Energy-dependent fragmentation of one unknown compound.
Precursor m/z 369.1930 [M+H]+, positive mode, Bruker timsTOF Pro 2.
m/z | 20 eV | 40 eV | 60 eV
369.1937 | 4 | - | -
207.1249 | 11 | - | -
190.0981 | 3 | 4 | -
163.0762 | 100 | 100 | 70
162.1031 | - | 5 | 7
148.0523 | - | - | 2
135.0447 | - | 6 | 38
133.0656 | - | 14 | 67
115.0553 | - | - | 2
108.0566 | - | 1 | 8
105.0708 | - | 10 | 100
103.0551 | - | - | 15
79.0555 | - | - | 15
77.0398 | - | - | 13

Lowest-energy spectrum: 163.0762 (C10H11O2+) on top. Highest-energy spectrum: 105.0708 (C8H9+) on top.
What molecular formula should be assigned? C20H24N4O3
Which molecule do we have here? N-[2-(1,3-dioxaindan-5-yl)propan-2-yl]-1-(pyrimidin-2-yl)piperidine-4-carboxamide
Best-matching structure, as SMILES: CC(C)(NC(=O)C1CCN(c2ncccn2)CC1)c1ccc2c(c1)OCO2
